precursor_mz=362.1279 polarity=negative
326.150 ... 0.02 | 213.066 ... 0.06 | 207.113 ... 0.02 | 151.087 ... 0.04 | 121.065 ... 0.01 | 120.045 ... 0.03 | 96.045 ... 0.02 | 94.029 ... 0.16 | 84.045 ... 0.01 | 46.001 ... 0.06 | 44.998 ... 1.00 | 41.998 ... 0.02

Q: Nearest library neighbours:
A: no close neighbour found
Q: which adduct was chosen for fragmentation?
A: [M+Cl]-
Q: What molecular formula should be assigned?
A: C18H21N3O3
Q: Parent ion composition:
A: C18H21ClN3O3-
Q: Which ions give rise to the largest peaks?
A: 213.066 C12H9N2O2-
Q: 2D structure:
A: C(Cn1cc(C(=O)Nc2ccccc2)ccc1=O)N1CCOCC1
Q: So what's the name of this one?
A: 1-[2-(MORPHOLIN-4-YL)ETHYL]-6-OXO-N-PHENYL-1,6-DIHYDROPYRIDINE-3-CARBOXAMIDE
Q: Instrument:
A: Orbitrap ID-X
Q: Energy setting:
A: NCE 60
